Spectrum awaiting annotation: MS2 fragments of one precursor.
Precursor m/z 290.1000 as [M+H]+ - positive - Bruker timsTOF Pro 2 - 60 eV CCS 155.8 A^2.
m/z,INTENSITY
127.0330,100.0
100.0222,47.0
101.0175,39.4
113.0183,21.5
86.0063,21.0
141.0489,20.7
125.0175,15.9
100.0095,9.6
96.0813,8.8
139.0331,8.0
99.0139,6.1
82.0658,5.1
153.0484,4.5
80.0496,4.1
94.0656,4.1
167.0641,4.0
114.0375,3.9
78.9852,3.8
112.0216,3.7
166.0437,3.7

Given [M+H]+, one obtains M = 290.1000 - 1.0073 = 289.0927 Da.
For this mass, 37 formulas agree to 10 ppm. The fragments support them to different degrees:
C9H13F2N7S +2.1 ppm, 99%
C11H19N3O2S2 +3.0 ppm, 100%
C7H15F3N5O2P +4.1 ppm, 94%
C9H21FNO4PS +4.9 ppm, 96%
Candidates C11H19N3O2S2 and C9H13F2N7S share identical fragment coverage; final call C11H19N3O2S2 (+3.0 ppm, RDBE 4).
Sub-formulas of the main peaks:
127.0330 C5H7N2S+, loss of C6H13NO2S
113.0183 C4H5N2S+, loss of C7H15NO2S
101.0175 C3H5N2S+, loss of C8H15NO2S
100.0222 C4H6NS+, loss of C7H14N2O2S
86.0063 C3H4NS+, loss of C8H16N2O2S
Suggested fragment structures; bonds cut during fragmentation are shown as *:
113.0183 *CN(*)c1nccs1
101.0175 *N(*)c1nccs1
86.0063 *c1nccs1
Taken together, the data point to CC1CN(CCS(C)(=O)=O)CCN1c1nccs1 (C11H19N3O2S2).
